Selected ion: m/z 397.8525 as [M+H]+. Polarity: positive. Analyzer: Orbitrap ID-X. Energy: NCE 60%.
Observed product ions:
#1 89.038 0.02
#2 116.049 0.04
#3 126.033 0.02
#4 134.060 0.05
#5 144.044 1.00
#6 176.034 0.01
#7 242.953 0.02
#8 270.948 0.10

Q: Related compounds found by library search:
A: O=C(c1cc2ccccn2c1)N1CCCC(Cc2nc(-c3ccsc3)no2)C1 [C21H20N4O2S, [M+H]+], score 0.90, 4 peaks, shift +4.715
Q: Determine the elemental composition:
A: C9H5I2NO
Q: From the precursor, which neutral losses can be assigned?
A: I (an iodine radical) to 270.948
Q: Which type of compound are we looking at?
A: Haloquinolines
Q: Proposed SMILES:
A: Oc1c(I)cc(I)c2cccnc12
Q: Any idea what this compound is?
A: iodoquinol
